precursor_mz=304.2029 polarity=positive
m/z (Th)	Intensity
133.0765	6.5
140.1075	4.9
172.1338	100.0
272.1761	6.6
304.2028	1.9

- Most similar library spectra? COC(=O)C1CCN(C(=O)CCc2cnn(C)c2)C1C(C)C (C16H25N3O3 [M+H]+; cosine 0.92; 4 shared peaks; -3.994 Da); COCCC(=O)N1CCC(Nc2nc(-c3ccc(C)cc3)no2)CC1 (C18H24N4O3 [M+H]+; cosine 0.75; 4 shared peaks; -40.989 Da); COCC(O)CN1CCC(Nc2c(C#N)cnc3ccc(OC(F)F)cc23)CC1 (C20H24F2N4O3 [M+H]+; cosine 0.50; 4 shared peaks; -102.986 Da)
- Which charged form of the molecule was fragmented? [M+H]+
- Formula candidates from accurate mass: C14H26FN3O3 (-0.6 ppm), C15H30NO3P (-2.3 ppm), C16H30ClNO2 (-2.9 ppm), C17H25N3O2 (+3.1 ppm), C12H26ClN7 (+5.9 ppm); 11 CHNOPSFCl formulas within 10 ppm
- Suggest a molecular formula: C17H25N3O2
- Can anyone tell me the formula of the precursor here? C17H26N3O2+
- Can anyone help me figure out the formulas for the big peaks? 272.1761 C16H22N3O+, 172.1338 C9H18NO2+, 133.0765 C8H9N2+
- Enter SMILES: C1CCC(c2nc3ccccc3n2C)N(CC(OC)OC)C1
- Which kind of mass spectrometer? Bruker timsTOF Pro 2
- Which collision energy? 20 eV
